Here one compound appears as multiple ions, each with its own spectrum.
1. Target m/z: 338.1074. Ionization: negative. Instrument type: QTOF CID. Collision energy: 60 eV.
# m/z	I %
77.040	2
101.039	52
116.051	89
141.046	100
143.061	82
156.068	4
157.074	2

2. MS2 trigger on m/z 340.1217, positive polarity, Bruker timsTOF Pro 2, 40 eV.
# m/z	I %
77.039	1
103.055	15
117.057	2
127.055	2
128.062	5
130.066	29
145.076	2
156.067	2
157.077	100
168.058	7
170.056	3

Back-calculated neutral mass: 339.1147 from 338.1074 as [M-H]-; 339.1144 from 340.1217 as [M+H]+.
Provide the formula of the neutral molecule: C19H18ClN3O. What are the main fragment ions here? from the [M-H]- precursor, 156.068 C10H8N2-; 143.061 C9H7N2-; 141.046 C9H5N2-; 116.051 C8H6N-; 101.039 C8H5-. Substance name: N-(2-chloro-4,6-dimethylphenyl)-2-(4-phenyl-1H-pyrazol-1-yl)acetamide. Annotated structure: Cc1cc(C)c(NC(=O)Cn2cc(-c3ccccc3)cn2)c(Cl)c1.
